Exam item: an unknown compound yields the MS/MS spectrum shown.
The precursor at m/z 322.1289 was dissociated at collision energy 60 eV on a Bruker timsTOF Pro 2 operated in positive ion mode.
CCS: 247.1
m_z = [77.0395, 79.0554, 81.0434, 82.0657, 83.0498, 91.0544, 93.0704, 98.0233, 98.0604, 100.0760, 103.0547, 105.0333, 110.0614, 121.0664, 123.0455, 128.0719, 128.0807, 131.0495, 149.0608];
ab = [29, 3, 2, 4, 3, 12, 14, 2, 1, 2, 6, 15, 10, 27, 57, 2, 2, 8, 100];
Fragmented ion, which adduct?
[M+H]+
Anyone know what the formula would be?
C16H19NO6
Give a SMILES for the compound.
O=C(Cc1ccc2c(c1)OCCO2)N1CCC(O)(C(=O)O)CC1
